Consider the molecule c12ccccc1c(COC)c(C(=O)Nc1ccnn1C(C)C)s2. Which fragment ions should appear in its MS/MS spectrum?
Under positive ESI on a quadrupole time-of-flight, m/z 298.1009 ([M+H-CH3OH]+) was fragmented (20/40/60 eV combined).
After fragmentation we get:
0-5%: [103.055; 135.025 [C8H7S+]; 211.032; 240.035 [C13H8N2OS+]]
5-30%: [110.036 [C4H4N3O+]; 122.036; 147.027 [C9H7S+]; 228.059 [C12H10N3S+]]
30-100%: [94.040 [C4H4N3+]; 256.054 [C13H10N3OS+]; 298.101 [C16H16N3OS+]]
Ion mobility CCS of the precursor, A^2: 169.9
